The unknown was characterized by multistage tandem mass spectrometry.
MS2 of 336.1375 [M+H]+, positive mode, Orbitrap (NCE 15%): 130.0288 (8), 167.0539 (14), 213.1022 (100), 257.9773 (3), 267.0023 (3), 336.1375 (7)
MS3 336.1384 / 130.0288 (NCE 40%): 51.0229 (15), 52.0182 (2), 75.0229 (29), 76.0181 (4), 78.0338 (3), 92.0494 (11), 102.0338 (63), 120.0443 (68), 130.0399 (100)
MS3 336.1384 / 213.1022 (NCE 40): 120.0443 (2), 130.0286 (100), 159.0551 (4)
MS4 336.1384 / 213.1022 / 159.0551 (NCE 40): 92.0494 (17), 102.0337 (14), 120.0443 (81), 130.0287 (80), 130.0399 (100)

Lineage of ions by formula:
C16H22N3O3S+, minus C8H18N2O2S gives C8H4NO+
C16H22N3O3S+, minus C3H9NO2S gives C13H13N2O+, minus C4H6 gives C9H7N2O+
So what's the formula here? C16H21N3O3S. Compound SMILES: CCS(=O)(=O)N(C)C1CCN(C(=O)c2cccc(C#N)c2)CC1.
